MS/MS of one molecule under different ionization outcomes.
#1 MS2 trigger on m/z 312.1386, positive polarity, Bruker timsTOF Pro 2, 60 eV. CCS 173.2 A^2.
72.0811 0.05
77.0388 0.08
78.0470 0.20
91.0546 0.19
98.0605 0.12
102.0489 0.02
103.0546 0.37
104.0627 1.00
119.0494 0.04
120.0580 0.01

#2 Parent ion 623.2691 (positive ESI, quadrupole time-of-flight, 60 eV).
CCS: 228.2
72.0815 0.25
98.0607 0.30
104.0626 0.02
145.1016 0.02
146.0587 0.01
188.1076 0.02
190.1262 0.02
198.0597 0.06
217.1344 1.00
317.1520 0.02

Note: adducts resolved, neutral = 311.1313 from 312.1386 as [M+H]+, 311.1309 from 623.2691 as [2M+H]+.
What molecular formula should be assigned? C14H21N3O3S. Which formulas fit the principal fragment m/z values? from the [2M+H]+ precursor, 217.1344 C13H17N2O+; 198.0597 C9H12NO2S+; 98.0607 C5H8NO+; 72.0815 C4H10N+. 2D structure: CNS(=O)(=O)Cc1ccc(CNC(=O)N2CCCC2)cc1.
